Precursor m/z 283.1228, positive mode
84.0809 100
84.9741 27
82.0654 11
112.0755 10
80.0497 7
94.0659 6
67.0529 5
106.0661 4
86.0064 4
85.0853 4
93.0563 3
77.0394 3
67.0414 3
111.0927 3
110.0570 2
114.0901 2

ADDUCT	[M+H]+
CANDIDATE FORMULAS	C12H18N4O2S (+1.7 ppm), C17H15FN2O (-4.7 ppm), C11H23ClN2O2S (-4.8 ppm), C11H22O6S (+6.4 ppm), C14H19ClN2O2 (+7.2 ppm); 24 CHNOPSFCl formulas within 10 ppm
FORMULA	C12H18N4O2S
SMILES	CCCNC(=O)C1CCCN(C(=O)c2cnns2)C1
INSTRUMENT	Bruker timsTOF Pro 2
COLLISION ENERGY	60 eV
CCS	165.1
